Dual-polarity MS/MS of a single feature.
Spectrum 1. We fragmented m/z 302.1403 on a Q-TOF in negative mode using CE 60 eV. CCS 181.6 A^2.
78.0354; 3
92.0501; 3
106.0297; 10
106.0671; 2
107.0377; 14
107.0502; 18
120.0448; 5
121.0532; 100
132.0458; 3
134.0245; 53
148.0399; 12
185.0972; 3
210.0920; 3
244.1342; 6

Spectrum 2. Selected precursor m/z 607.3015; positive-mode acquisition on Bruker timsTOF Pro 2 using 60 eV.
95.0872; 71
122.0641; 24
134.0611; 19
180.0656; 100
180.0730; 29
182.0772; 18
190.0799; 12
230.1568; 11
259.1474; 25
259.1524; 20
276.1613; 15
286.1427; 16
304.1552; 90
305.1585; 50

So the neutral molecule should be 303.1476 from 302.1403 as [M-H]-; 303.1471 from 607.3015 as [2M+H]+.
Formula	C17H21NO4
Fragments	from the [M-H]- precursor, 148.0399 C8H6NO2-, 134.0245 C7H4NO2-, 121.0532 C7H7NO-, 107.0502 C7H7O-, 107.0377 C6H5NO-
Smiles	Cc1cc(OCC(=O)O)ccc1NC(=O)C1CCC=CCC1
